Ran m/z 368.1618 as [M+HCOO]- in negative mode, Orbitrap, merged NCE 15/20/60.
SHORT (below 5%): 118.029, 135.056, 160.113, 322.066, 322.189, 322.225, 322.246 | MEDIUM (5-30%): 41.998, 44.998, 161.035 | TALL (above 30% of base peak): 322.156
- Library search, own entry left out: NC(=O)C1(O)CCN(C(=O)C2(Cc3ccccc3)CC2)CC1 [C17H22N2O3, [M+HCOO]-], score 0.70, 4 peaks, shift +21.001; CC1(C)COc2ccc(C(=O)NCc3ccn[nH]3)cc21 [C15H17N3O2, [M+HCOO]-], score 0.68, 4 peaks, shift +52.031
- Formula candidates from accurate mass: C10H23FN7O2P (+0.3 ppm), C19H21N3O2 (+0.7 ppm), C14H24F3N3S (-2.2 ppm), C14H21F4N3O (+4.7 ppm), C18H26ClNO2 (-5.0 ppm); 16 CHNOPSFCl formulas within 5 ppm
- what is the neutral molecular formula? C19H21N3O2
- Key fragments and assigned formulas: 322.156 C19H20N3O2-; 161.035 C8H5N2O2-; 41.998 CNO-
- Which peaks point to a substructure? 41.998 = cyanate
- Deduced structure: CC1(C)CN(C(=O)Nc2cccc(C(N)=O)c2)C1c1ccccc1
